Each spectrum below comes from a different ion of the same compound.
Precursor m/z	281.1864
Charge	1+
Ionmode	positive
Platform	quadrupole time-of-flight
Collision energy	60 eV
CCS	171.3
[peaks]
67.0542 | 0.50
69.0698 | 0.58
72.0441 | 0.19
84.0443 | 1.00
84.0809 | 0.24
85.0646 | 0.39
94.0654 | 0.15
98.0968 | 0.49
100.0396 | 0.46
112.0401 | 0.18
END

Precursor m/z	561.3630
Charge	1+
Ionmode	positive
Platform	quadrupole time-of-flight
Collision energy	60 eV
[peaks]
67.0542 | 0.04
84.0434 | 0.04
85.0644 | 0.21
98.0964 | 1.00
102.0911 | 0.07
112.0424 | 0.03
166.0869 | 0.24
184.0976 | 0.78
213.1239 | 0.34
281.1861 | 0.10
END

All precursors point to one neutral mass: 280.1791 from 281.1864 as [M+H]+; 280.1779 from 561.3630 as [2M+H]+.
- Anyone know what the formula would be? C15H24N2O3
- Identify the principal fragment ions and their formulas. from the [2M+H]+ precursor, 213.1239 C10H17N2O3+, 184.0976 C9H14NO3+, 166.0869 C9H12NO2+, 98.0964 C6H12N+, 85.0644 C5H9O+
- Structure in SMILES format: C1(CNC(=O)C2CC(=O)N(C3CCCC3)C2)CCCO1
